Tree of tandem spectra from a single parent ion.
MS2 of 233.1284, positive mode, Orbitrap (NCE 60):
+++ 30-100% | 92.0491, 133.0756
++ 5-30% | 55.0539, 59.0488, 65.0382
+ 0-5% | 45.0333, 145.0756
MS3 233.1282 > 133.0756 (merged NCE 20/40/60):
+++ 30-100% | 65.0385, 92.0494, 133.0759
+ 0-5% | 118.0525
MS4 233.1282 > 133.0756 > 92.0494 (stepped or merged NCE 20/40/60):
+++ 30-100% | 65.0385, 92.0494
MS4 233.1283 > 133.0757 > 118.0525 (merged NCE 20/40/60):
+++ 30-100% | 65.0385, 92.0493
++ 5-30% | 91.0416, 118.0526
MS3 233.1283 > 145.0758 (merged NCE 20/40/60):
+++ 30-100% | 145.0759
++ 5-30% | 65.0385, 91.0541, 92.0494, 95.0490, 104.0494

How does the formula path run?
C13H17N2O2+ -(C5H8O2)-> C8H9N2+ -(C2H3N)-> C6H6N+
C13H17N2O2+ -(C5H8O2)-> C8H9N2+ -(CH3)-> C7H6N2+
C13H17N2O2+ -(C4H8O2)-> C9H9N2+
Question: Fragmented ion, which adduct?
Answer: [M+H]+
Question: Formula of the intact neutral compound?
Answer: C13H16N2O2
Question: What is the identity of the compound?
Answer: 3-methyl-2-(2-methyl-1H-1,3-benzodiazol-1-yl)butanoic acid
Question: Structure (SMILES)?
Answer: Cc1nc2ccccc2n1C(C(=O)O)C(C)C
